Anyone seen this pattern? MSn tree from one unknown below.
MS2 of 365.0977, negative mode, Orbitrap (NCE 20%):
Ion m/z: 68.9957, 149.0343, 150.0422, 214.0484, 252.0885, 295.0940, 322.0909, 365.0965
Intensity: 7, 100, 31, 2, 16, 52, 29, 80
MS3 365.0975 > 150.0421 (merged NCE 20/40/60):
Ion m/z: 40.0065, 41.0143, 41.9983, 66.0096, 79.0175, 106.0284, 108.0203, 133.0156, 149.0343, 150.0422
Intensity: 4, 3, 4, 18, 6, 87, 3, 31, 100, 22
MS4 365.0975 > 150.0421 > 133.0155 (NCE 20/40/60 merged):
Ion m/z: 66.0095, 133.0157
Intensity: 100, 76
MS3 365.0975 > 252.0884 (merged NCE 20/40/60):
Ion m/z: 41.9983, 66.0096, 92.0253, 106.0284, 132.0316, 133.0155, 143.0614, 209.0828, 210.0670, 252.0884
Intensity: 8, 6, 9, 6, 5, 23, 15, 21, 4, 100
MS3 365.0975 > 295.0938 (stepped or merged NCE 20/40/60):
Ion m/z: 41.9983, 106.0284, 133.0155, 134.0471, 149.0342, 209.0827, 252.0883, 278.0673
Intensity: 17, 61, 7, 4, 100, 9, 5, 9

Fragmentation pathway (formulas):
C15H12F3N6O2- -(C10H8F3NO)-> C5H4N5O- -(H3N)-> C5HN4O-
C15H12F3N6O2- -(C2H2F3NO)-> C13H10N5O-
C15H12F3N6O2- -(CHF3)-> C14H11N6O2-
Q: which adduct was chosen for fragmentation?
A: [M-H]-
Q: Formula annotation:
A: C15H13F3N6O2
Q: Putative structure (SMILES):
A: FC(F)(F)C(=O)NCc1ccc(COc2nc(N)nc3nc[nH]c23)cc1
